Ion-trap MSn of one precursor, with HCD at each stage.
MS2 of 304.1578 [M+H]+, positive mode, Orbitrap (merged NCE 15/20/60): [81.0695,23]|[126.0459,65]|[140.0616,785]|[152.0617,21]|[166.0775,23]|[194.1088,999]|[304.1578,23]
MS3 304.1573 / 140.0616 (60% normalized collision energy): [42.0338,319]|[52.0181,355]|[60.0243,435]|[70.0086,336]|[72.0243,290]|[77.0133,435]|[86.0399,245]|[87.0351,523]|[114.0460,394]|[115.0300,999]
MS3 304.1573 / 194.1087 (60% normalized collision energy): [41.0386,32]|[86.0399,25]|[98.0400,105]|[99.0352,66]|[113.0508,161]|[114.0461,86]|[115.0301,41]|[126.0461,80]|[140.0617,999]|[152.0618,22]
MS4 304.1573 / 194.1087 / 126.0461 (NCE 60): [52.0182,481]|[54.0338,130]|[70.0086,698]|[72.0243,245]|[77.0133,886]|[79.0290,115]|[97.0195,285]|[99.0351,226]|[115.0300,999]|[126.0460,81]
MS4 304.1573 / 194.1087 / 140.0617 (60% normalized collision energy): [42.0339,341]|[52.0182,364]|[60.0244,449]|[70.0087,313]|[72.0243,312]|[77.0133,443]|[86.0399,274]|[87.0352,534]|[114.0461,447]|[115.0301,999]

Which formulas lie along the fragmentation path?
C15H19FN5O+, minus C9H12N2O gives C6H7FN3+
C15H19FN5O+, minus C5H6N2O gives C10H13FN3+, minus C5H8 gives C5H5FN3+
C15H19FN5O+, minus C5H6N2O gives C10H13FN3+, minus C4H6 gives C6H7FN3+
Question: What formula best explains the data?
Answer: C15H18FN5O
Question: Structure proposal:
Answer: Cc1cnc(OCC2CCCN(c3ncc(F)cn3)C2)nc1
